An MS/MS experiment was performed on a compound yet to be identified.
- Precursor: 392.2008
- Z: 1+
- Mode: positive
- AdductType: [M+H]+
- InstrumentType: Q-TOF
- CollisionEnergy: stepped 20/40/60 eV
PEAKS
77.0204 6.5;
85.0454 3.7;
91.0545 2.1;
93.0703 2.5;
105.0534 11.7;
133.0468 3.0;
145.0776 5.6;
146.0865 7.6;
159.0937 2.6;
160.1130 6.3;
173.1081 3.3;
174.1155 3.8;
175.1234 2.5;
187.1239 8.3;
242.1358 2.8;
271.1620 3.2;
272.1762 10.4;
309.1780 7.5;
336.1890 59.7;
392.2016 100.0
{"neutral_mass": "391.1932", "precursor_ion": "C18H24F2N7O+", "fragments": "271.1620 C14H21F2N2O+; 133.0468 C6H7F2O+; 85.0454 C5H6F+; 77.0204 C3H3F2+", "formula": "C18H23F2N7O", "rdbe": "10", "groups": "amide; aniline nitrogen; pyrrolidine", "smiles": "C12CCCC1(CNC(=O)C1(C)CC(F)(F)C1)CN(c1ccc3nnnn3n1)C2"}
